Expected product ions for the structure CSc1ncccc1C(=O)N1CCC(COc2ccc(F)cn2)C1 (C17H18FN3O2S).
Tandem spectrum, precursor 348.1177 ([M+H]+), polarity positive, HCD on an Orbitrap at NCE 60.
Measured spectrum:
strong (>30%): 96.0440 124.0213 152.0163
medium (5-30%): 80.0491 97.0103
weak (<5%): 78.0335
